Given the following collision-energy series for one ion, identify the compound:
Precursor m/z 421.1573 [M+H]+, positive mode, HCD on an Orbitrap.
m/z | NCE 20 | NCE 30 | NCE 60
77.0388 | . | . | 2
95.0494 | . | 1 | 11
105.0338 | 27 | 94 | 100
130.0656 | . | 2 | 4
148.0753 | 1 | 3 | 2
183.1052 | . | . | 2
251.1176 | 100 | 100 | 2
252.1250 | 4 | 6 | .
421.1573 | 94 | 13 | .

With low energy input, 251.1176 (C16H15N2O+) is the prominent product ion; with high energy input, 105.0338 (C7H5O+) is.
Deduce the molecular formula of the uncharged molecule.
C24H24N2O3S
Assigned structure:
Cc1ccc(C)c(S(=O)(=O)Nc2ccc3c(c2)CCCN3C(=O)c2ccccc2)c1
